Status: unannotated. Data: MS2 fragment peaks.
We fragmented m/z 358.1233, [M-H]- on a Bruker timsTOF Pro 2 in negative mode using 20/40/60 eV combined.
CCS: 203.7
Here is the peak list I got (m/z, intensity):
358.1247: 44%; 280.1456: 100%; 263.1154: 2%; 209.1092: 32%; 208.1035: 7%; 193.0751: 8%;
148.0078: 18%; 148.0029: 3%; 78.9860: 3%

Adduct [M-H]- -> M = 358.1233 + 1.0073 = 359.1306 Da
Formula: C18H21N3O3S, +0.6 ppm, RDBE 10 (one of 78 candidates at 10 ppm).
Sub-formulas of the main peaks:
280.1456 C17H18N3O-, loss of CH2O2S
209.1092 C14H13N2-, loss of C4H7NO3S
148.0078 C4H6NO3S-, loss of C14H14N2
78.9860 CH3O2S-, loss of C17H17N3O
Cleavage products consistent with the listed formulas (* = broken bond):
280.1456 *NC(C)C(=O)Nc1ccc(N2CCc3ccccc32)cc1
209.1092 *Nc1ccc(N2CCc3ccccc32)cc1
148.0078 *C(=O)C(C)NS(C)(=O)=O
78.9860 *S(C)(=O)=O
Assigned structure CC(NS(C)(=O)=O)C(=O)Nc1ccc(N2CCc3ccccc32)cc1; molecular formula C18H21N3O3S.
